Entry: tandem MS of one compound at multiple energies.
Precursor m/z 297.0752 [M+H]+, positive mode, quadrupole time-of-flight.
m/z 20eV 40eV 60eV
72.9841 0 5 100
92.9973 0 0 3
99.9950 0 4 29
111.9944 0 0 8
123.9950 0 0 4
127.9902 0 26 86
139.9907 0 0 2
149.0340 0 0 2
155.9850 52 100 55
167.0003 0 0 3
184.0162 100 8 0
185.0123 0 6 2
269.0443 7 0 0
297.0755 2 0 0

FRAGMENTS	184.0162 C8H7ClNO2+; 155.9850 C6H3ClNO2+; 127.9902 C5H3ClNO+; 99.9950 C4H3ClN+
FORMULA	C12H13ClN4O3
SMILES	CCOc1ncc(C(=O)NCc2noc(C)n2)cc1Cl
NAME	5-chloro-6-ethoxy-N-[(5-methyl-1,2,4-oxadiazol-3-yl)methyl]pyridine-3-carboxamide
